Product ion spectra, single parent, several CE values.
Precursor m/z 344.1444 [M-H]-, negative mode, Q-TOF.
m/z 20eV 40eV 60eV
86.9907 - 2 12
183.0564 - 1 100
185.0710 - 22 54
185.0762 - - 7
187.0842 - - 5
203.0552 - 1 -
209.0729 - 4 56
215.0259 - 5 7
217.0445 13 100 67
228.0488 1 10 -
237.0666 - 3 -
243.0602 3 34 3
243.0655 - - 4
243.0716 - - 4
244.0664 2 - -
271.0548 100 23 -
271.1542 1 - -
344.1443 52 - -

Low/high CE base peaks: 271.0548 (C14H11N2O2S-) / 183.0564 (C11H7N2O-).
{"formula": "C18H23N3O2S", "smiles": "C(C)(C)N(C)C(=O)C(C)Sc1nc(=O)c(C)c(-c2ccccc2)[nH]1"}
